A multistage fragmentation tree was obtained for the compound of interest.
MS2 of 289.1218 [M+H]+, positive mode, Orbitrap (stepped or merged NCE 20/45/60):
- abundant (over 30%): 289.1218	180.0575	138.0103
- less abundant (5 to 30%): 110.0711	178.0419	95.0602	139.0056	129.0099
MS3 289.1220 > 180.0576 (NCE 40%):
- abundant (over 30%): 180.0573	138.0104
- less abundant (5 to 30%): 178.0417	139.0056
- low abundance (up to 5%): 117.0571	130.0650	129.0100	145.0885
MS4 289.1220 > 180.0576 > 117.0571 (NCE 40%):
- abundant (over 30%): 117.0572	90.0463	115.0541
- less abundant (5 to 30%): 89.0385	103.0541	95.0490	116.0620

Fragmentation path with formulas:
C15H18ClN4+ -(C5H7N3)-> C10H11ClN+ -(C2H4Cl)-> C8H7N+
- What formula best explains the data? C15H17ClN4
- Assigned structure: Cc1nccc(NC2CCN(c3ccc(Cl)cc3)C2)n1
